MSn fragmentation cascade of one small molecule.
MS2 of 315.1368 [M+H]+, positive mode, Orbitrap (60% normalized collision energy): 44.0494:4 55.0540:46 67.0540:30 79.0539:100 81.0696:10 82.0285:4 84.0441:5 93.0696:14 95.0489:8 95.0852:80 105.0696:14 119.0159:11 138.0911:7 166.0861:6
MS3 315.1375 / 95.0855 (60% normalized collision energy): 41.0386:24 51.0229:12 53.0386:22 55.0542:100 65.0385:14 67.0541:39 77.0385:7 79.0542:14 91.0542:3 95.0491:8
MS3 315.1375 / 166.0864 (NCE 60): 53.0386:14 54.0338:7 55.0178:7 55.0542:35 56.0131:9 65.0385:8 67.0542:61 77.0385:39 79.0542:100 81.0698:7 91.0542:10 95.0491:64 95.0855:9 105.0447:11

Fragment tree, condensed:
C14H23N2O4S+, minus C7H12N2O4S gives C7H11+
C14H23N2O4S+, minus C5H11NO2S gives C9H12NO2+
1. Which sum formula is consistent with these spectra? C14H22N2O4S
2. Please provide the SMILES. CN(C(=O)N1CC2C3CCC(O3)C2C1)C1CCS(=O)(=O)C1
